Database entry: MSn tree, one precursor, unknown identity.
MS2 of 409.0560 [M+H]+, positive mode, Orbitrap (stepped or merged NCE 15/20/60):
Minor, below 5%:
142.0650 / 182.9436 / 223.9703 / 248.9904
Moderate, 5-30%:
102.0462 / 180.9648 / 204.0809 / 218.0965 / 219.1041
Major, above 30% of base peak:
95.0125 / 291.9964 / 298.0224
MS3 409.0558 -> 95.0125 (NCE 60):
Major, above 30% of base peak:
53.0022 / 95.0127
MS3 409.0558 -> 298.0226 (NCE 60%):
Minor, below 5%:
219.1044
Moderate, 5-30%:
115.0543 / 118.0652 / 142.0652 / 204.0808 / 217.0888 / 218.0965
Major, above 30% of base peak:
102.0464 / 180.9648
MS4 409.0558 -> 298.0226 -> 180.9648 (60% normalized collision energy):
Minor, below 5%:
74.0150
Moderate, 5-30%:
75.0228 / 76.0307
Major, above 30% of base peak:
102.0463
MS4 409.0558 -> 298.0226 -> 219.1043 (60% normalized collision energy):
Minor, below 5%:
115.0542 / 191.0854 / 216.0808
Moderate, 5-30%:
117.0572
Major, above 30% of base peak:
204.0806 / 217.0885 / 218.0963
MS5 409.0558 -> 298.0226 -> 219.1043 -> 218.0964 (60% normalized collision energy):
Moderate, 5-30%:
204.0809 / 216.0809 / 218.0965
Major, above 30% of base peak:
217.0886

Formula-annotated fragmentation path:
C21H18BrN2O2+ -(C16H15BrN2)-> C5H3O2+
C21H18BrN2O2+ -(C5H5NO2)-> C16H13BrN+ -(C8H7N)-> C8H6Br+
C21H18BrN2O2+ -(C5H5NO2)-> C16H13BrN+ -(Br)-> C16H13N+ -(H)-> C16H12N+
FORMULA: C21H17BrN2O2
SMILES: O=C(NCC(c1ccc(Br)cc1)c1c[nH]c2ccccc12)c1ccco1
